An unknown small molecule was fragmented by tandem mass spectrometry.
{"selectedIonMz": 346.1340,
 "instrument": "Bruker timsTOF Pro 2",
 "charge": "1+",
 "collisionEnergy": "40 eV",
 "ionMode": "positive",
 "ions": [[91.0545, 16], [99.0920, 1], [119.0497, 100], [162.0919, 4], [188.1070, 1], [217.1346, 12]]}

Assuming [M+H]+, subtracting the adduct gives 346.1340 - 1.0073 = 345.1267 Da for the neutral.
My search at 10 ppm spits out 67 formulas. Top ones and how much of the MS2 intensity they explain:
C11H14F3N9O -1.8 ppm, 100%
C16H19N5O2S +2.3 ppm, 100%
C21H16FN3O -2.9 ppm, 100%
C12H19N5O7 -5.0 ppm, 100%
While C16H19N5O2S and C12H19N5O7 explain an equal share of the peaks, the assignment goes to C16H19N5O2S (+2.3 ppm, RDBE 10).
Explaining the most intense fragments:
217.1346 C13H17N2O+, loss of C3H3N3OS
162.0919 C10H12NO+, loss of C6H8N4OS
119.0497 C8H7O+, loss of C8H13N5OS
91.0545 C7H7+, loss of C9H13N5O2S
Fragment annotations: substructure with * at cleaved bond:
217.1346 *CN1CCN(C(=O)c2ccc(C)cc2)CC1
119.0497 *C(=O)c1ccc(C)cc1
91.0545 *c1ccc(C)cc1
Name: 2-[4-(4-methylbenzoyl)piperazin-1-yl]-N-(1,3,4-thiadiazol-2-yl)acetamide; Formula: C16H19N5O2S; SMILES: Cc1ccc(C(=O)N2CCN(CC(=O)Nc3nncs3)CC2)cc1
